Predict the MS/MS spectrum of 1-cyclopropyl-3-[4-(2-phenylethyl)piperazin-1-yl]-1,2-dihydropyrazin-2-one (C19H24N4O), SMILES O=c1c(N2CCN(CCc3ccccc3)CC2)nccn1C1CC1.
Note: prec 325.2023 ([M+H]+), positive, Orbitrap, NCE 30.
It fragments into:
strong (>30%): 178.0974
medium (5-30%): 325.2019 174.1277 175.1230
weak (<5%): 148.1119 105.0697
